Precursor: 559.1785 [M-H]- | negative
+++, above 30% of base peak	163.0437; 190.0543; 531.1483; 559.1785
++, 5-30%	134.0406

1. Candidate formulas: C19H27F6N8O3P (+1.8 ppm), C30H26F2N4O5 (-2.4 ppm), C19H38ClFO15 (-4.6 ppm); 321 CHNOPSFCl formulas within 5 ppm
2. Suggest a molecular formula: C30H26F2N4O5
3. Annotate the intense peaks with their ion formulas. 531.1483 C28H21F2N4O5-
4. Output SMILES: CCOc1cn(-c2ccc(F)cc2C)nc1C(=O)Nc1ccc(Oc2ccnc3cc(OC)c(OC)cc23)c(F)c1
5. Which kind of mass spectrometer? Orbitrap ID-X, MSn scans merged into one pseudo-MS2
6. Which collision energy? merged NCE 20/30/40/60
